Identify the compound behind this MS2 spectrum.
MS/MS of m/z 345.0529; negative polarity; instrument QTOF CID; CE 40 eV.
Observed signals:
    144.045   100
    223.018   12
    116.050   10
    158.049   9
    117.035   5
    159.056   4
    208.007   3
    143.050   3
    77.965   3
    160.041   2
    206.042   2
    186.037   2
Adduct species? [M-H]-
What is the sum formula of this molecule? C14H13F3N2O3S
Contained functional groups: sulfonamide; benzene ring; trifluoromethyl
Suggested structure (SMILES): O=S(=O)(NC1(CC(F)(F)F)CC1)c1cnc(-c2ccccc2)o1
